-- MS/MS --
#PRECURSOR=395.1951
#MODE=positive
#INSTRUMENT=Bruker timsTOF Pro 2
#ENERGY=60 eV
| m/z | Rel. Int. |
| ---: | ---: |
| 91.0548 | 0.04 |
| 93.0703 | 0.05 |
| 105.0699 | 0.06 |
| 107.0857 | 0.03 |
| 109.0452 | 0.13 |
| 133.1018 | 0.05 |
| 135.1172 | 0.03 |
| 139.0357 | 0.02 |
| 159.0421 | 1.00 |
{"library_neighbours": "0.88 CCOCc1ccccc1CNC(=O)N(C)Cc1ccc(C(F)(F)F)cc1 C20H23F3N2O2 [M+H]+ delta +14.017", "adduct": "[M+H]+", "formula": "C21H25F3N2O2", "fragments": "159.0421 C8H6F3+, 135.1172 C10H15+, 109.0452 C7H6F+, 93.0703 C7H9+", "smiles": "CC(=O)NC12CC3CC(C1)CC(C(=O)NCc1cccc(C(F)(F)F)c1)(C3)C2"}
